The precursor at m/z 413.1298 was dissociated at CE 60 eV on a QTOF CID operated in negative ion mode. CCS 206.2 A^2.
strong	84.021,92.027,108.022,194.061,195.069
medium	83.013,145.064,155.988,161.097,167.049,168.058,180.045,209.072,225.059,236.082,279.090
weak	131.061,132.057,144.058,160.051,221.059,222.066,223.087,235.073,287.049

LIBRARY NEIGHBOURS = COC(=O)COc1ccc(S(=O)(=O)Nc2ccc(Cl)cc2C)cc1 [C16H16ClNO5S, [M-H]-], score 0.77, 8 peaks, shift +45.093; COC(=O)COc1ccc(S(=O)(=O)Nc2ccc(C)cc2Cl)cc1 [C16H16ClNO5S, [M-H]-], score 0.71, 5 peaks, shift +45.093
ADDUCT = [M-H]-
FORMULA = C20H22N4O4S
FRAGMENTS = 225.059 C11H13O3S-, 161.097 C11H13O-, 145.064 C10H9O-, 132.057 C7H6N3-, 84.021 C2H2N3O-
SMILES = Cc1c(NS(=O)(=O)c2ccc(OC3CCCC3)cc2)cccc1-n1cn[nH]c1=O
NAME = 4-(cyclopentyloxy)-N-[2-methyl-3-(5-oxo-4,5-dihydro-1H-1,2,4-triazol-4-yl)phenyl]benzene-1-sulfonamide
